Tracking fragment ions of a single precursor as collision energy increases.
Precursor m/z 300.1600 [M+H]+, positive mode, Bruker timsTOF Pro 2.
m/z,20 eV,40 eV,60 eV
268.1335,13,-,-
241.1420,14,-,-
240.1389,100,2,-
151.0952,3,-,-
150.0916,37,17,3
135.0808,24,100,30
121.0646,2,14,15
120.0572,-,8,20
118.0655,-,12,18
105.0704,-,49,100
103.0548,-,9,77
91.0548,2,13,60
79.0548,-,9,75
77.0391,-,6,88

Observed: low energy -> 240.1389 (C16H18NO+) base peak; high energy -> 105.0704 (C8H9+) base peak.
Question: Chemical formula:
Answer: C18H21NO3
Question: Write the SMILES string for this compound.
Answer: c1ccccc1C(OC)C(=O)NCCc1ccccc1OC
Question: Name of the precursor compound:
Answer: 2-methoxy-N-[2-(2-methoxyphenyl)ethyl]-2-phenylacetamide
